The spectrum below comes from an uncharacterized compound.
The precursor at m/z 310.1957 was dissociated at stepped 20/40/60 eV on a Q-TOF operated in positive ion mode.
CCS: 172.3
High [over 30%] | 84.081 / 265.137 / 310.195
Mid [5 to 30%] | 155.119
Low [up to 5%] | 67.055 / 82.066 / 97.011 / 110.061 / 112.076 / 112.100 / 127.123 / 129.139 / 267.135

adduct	[M+H]+
neutral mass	309.1875
fragments	265.137 C14H21N2OS+; 155.119 C8H15N2O+; 127.123 C7H15N2+; 97.011 C5H5S+; 84.081 C5H10N+
formula	C16H27N3OS
groups	tertiary amine, urea, piperidine, thiophene
smiles	CC(CNC(=O)N1CCCC(N(C)C)C1)Cc1cccs1
name	3-(dimethylamino)-N-[2-methyl-3-(thiophen-2-yl)propyl]piperidine-1-carboxamide
